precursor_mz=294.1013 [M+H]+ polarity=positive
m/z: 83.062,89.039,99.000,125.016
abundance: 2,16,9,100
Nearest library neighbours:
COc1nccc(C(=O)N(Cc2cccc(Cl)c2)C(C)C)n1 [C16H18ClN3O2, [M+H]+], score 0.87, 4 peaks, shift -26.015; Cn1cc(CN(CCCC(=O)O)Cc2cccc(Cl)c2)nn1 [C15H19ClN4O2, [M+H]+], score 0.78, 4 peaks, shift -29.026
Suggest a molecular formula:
C14H16ClN3O2
Identify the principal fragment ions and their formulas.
125.016 C7H6Cl+, 89.039 C7H5+
Compound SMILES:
COCCn1cc(NC(=O)Cc2ccccc2Cl)cn1
Common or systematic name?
2-(2-chlorophenyl)-N-[1-(2-methoxyethyl)-1H-pyrazol-4-yl]acetamide
Instrument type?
Bruker timsTOF Pro 2
Collision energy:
60 eV
Collision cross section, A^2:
170.8
